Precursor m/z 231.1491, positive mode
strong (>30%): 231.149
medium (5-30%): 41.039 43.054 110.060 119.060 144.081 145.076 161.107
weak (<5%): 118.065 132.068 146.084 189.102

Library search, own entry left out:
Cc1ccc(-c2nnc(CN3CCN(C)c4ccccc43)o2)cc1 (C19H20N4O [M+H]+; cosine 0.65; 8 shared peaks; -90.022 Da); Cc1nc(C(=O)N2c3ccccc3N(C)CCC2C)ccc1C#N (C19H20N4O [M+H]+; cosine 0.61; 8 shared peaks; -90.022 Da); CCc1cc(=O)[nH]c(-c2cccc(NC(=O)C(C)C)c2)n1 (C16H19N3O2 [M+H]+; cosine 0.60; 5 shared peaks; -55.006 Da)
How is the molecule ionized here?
[M+H]+
What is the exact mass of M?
230.1419
Formula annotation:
C14H18N2O
Q: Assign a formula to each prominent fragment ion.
161.107 C10H13N2+, 145.076 C9H9N2+, 144.081 C10H10N+, 119.060 C7H7N2+, 43.054 C3H7+
Class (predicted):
Pyrazolopyridines
2D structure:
c12ccccn1nc(C(C)C)c2C(=O)C(C)C
Name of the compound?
ibudilast
Instrument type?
Orbitrap ID-X, MSn scans merged into one pseudo-MS2
CE:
NCE 20/40/45/60 merged
